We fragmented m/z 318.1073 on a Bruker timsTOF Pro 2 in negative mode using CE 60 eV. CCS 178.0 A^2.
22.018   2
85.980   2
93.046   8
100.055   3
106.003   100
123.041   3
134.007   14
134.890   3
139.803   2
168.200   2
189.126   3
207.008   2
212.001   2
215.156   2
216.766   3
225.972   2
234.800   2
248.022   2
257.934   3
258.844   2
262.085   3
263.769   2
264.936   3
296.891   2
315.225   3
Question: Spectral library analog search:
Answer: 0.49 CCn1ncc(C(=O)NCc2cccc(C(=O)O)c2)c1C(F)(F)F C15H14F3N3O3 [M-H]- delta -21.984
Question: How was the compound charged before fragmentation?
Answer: [M-H]-
Question: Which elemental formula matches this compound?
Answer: C13H16F3N3O3
Question: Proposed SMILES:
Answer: CC(C)n1ncc(C(=O)N2CCC(C(=O)O)C2)c1C(F)(F)F
Question: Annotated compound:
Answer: 1-[1-(propan-2-yl)-5-(trifluoromethyl)-1H-pyrazole-4-carbonyl]pyrrolidine-3-carboxylic acid
